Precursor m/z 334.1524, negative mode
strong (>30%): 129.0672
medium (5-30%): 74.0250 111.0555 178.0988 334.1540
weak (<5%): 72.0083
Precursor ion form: [M-H]-. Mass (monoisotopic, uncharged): 335.1594. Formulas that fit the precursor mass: C15H21N5O4 (+1.0 ppm), C18H20F3N3 (-3.7 ppm), C15H24ClF2N3O (+6.2 ppm), C13H20F3N5O2 (+8.3 ppm); 31 CHNOPSFCl formulas within 10 ppm. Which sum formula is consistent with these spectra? C15H21N5O4. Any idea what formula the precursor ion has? C15H20N5O4-. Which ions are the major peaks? 178.0988 C9H12N3O-; 129.0672 C5H9N2O2-; 111.0555 C5H7N2O-; 74.0250 C2H4NO2-; 72.0083 C2H2NO2-. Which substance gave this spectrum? N4-[6-(morpholin-4-yl)pyridin-3-yl]morpholine-2,4-dicarboxamide. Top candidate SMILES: NC(=O)C1CN(C(=O)Nc2ccc(N3CCOCC3)nc2)CCO1. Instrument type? Bruker timsTOF Pro 2. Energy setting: stepped 20/40/60 eV. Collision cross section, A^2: 186.3.
